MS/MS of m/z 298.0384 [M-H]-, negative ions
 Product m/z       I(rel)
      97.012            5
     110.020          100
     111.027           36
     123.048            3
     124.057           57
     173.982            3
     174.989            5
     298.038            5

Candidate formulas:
C13H14FNO2S2 (+2.3 ppm), C10H10ClF4N3O (+2.8 ppm), C8H12F2N3O5P (-8.7 ppm), C15H9NO6 (+9.0 ppm); 53 CHNOPSFCl formulas within 10 ppm
What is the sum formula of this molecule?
C13H14FNO2S2
List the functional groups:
aniline nitrogen; sulfonamide; benzene ring; thiophene; aryl fluoride
Structure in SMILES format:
Cc1cc(S(=O)(=O)Nc2cc(F)ccc2C)c(C)s1
MS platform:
Bruker timsTOF Pro 2
Energy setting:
40 eV
Collision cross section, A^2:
163.1
